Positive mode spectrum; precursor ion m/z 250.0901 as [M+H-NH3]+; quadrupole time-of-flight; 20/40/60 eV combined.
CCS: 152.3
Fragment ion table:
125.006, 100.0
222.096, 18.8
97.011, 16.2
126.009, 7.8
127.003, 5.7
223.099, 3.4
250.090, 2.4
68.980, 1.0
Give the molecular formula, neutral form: C13H18N2O2S. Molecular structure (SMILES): NC(=O)C1(N(C)C(=O)c2cscc2C)CCCC1. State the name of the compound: N-(1-carbamoylcyclopentyl)-N,4-dimethylthiophene-3-carboxamide.
